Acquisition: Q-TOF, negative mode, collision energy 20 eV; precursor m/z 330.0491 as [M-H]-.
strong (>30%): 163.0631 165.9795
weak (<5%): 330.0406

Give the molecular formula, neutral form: C14H13N5OS2
Exercise: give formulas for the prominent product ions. 165.9795 C7H4NS2-, 163.0631 C7H7N4O-
SMILES: O=C(NCCNc1ncccn1)c1cnc(-c2cccs2)s1
